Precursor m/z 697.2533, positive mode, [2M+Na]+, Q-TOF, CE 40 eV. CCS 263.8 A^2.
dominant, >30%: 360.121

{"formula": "C20H19NO4", "fragments": "360.121 C20H19NNaO4+"}
